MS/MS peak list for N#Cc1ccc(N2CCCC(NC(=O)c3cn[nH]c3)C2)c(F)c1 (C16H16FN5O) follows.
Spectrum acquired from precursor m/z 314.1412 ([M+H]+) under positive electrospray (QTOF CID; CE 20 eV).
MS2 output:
95.0246 (26, C4H3N2O+), 178.0984 (17, C9H12N3O+), 203.0984 (73, C12H12FN2+), 220.1244 (18, C12H15FN3+), 314.1413 (100, C16H17FN5O+)
